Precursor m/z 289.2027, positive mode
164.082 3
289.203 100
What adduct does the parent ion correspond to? [M+H]+
Monoisotopic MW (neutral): 288.1950
Molecular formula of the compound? C16H24N4O
Total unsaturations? 7
Elucidated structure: CCC1(C)CCN(C(=O)c2cnc(C3CC3)nc2N)CC1
Instrument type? Orbitrap ID-X
CE: NCE 20%
